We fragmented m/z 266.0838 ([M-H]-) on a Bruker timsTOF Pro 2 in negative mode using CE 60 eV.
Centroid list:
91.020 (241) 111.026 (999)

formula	C13H14FNO4
rdbe	7
smiles	O=C(O)CN(C(=O)COc1ccccc1F)C1CC1
